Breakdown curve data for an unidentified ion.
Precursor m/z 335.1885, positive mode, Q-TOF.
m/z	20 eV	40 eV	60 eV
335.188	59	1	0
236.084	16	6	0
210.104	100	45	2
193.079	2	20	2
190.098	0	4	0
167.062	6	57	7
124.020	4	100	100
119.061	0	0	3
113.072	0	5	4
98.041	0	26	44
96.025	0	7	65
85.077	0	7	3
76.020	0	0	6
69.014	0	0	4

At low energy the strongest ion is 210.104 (C10H13FN3O+), but at high energy 124.020 (C6H3FNO+) outgrows it.
ADDUCT: [M+H]+
FRAGMENTS: 236.084 C11H11FN3O2+, 210.104 C10H13FN3O+, 193.079 C10H10FN2O+, 167.062 C8H8FN2O+, 124.020 C6H3FNO+, 98.041 C5H5FN+, 96.025 C5H3FN+
FORMULA: C17H23FN4O2
NAME: N-cyclohexyl-4-(3-fluoropyridine-4-carbonyl)piperazine-1-carboxamide
SMILES: O=C(NC1CCCCC1)N1CCN(C(=O)c2ccncc2F)CC1
